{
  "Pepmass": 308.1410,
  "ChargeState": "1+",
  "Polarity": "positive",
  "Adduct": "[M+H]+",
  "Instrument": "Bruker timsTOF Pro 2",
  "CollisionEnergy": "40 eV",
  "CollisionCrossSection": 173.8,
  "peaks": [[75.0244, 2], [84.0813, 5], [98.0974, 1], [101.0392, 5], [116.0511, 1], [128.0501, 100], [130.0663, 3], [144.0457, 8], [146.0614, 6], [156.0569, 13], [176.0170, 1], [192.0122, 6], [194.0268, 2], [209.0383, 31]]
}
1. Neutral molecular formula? C15H21N3O2S
2. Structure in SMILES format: CCC(N)(CC)CNS(=O)(=O)c1cccc2cnccc12
3. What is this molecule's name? N-(2-amino-2-ethylbutyl)isoquinoline-5-sulfonamide
